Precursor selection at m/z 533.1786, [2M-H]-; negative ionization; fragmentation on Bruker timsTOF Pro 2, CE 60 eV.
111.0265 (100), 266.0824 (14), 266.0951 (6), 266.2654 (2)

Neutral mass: 267.0929. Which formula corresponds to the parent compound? C13H17NO3S. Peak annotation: 111.0265 C6H7S-. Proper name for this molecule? 1-(3-ethylthiophene-2-carbonyl)piperidine-4-carboxylic acid. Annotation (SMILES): CCc1ccsc1C(=O)N1CCC(C(=O)O)CC1.
